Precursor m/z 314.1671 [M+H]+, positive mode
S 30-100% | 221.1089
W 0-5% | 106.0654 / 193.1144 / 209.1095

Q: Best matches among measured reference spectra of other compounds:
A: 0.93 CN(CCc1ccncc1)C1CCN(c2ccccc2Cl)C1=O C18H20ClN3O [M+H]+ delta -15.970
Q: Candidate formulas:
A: C18H20FN3O (+2.5 ppm), C11H28N3O3PS (+3.0 ppm), C18H23N3S (-4.6 ppm), C21H19N3 (+6.1 ppm), C13H20F5N3 (+6.7 ppm); 27 CHNOPSFCl formulas within 10 ppm
Q: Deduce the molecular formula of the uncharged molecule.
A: C18H20FN3O
Q: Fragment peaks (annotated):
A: 221.1089 C12H14FN2O+, 193.1144 C11H14FN2+, 106.0654 C7H8N+
Q: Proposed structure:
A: c1ccc(N2CCC(N(C)CCc3ccncc3)C2=O)c(F)c1
Q: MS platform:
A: Bruker timsTOF Pro 2
Q: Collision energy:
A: 20 eV
Q: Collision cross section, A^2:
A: 169.2
